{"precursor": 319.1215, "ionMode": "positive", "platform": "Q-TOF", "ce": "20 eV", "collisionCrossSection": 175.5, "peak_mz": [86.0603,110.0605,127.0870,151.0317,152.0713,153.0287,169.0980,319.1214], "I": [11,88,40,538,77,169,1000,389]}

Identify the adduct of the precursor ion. [M+H]+. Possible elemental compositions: C17H19ClN2O2 (+2.3 ppm), C11H21ClF2N2O4 (-4.9 ppm), C20H15FN2O (-8.2 ppm); 60 CHNOPSFCl formulas within 10 ppm. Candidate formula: C17H19ClN2O2. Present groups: amide; benzene ring; aryl chloride. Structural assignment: Cc1noc(C)c1CCC(=O)NC1CCc2c(Cl)cccc21. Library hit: N-(4-chloro-2,3-dihydro-1H-inden-1-yl)-3-(3,5-dimethyl-1,2-oxazol-4-yl)propanamide.
